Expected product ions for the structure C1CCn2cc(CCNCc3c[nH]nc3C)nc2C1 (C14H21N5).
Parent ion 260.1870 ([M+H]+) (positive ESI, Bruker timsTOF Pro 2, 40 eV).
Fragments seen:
95.061 48
107.061 7
108.069 3
137.108 25
149.108 100
166.134 20
